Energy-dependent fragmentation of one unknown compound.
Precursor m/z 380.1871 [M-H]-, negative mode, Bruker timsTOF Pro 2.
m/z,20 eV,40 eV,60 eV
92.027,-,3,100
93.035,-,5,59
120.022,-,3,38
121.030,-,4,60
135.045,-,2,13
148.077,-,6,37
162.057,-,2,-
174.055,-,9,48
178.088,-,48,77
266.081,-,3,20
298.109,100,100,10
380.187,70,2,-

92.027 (C6H4O-) becomes the base peak at high energy, while 298.109 (C17H16NO4-) holds that role at low energy.
- Top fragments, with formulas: 298.109 C17H16NO4-, 266.081 C16H12NO3-, 178.088 C10H12NO2-, 174.055 C10H8NO2-, 148.077 C9H10NO-, 135.045 C8H7O2-, 121.030 C7H5O2-, 120.022 C7H4O2-
- Give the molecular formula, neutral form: C23H27NO4
- SMILES: O=C(c1ccc(OC2CCCCC2)cc1)N1CCOC(c2cccc(O)c2)C1
